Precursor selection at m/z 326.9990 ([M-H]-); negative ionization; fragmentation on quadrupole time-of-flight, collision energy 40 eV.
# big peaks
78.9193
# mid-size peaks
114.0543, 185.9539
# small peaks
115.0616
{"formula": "C12H13BrN2O4", "groups": "carboxylic acid, amide, pyridine, pyrrolidine, aryl bromide", "smiles": "c1cc(Br)cn(CC(=O)N2CCC(C(=O)O)C2)c1=O"}
